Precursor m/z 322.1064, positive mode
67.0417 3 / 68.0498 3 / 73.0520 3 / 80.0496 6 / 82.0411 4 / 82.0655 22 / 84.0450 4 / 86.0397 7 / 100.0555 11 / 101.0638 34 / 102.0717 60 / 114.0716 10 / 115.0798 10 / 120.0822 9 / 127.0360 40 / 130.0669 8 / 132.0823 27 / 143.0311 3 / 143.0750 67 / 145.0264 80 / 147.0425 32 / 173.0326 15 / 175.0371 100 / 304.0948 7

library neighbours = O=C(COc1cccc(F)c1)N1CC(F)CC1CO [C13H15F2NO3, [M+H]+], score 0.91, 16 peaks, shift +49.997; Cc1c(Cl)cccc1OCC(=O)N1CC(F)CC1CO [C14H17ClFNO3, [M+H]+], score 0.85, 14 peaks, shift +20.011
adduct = [M+H]+
formula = C14H15F4NO3
smiles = O=C(COc1ccc(C(F)(F)F)cc1)N1CC(F)CC1CO
instrument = Bruker timsTOF Pro 2
collision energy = 40 eV
ccs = 171.2
